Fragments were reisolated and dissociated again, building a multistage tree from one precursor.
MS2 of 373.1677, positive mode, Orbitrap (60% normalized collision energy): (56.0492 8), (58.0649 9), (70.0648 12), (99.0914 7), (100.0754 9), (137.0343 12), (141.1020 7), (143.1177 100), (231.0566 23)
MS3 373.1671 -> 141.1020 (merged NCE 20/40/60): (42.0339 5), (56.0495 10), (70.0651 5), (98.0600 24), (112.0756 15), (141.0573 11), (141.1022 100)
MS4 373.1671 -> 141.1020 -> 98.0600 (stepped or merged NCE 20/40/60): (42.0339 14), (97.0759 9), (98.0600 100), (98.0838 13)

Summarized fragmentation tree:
C19H22FN4O3+ -(C12H9FN2O2)-> C7H13N2O+ -(C2H5N)-> C5H8NO+
1. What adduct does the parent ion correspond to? [M+H]+
2. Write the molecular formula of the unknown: C19H21FN4O3
3. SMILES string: O=C(Nc1ccc(Oc2ccc(F)cc2)nc1)N1CCN2CCOCC2C1
